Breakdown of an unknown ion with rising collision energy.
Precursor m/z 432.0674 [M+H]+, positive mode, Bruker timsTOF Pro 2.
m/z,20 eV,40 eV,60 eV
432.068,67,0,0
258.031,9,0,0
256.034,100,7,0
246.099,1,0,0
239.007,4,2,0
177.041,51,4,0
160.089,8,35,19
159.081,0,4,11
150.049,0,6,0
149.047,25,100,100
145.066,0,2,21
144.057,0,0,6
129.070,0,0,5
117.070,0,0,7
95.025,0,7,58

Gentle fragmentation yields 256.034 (C11H15BrNO+) as the main ion, while stronger fragmentation makes 149.047 (C6H5N4O+) the main ion.
{"fragments": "256.034 C11H15BrNO+, 177.041 C7H5N4O2+, 159.081 C11H11O+, 149.047 C6H5N4O+, 145.066 C10H9O+", "formula": "C18H18BrN5O3", "smiles": "n12cnn(CC(=O)N3CCCC3c3cc(Br)ccc3OC)c(=O)c1ccn2"}
